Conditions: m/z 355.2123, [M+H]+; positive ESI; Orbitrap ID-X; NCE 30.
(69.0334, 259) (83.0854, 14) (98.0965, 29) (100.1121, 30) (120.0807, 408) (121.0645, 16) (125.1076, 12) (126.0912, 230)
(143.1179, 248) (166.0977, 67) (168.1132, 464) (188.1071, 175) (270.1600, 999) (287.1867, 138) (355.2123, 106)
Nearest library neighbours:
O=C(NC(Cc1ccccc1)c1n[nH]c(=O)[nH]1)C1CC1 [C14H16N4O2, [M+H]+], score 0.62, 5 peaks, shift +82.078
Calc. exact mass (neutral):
354.2056
What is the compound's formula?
C20H26N4O2
Assigned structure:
c1(N2CCCCCC2)nnc(C(Cc2ccccc2)NC(=O)C2CC2)o1
